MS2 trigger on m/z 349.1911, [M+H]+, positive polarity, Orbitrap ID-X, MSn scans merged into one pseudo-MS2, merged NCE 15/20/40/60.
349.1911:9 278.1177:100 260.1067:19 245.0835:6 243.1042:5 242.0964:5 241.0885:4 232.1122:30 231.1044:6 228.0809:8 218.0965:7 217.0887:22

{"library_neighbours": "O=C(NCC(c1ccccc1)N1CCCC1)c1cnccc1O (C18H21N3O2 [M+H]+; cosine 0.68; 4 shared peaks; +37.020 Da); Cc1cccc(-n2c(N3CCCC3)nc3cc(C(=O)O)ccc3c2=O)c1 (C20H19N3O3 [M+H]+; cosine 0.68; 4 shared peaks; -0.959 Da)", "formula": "C22H24N2O2", "class": "Benzenoids > Benzene and substituted derivatives > Styrenes", "smiles": "Cc1ccc(C(=CCN2CCCC2)c2cccc(C=CC(=O)O)n2)cc1", "name": "Acrivastine"}
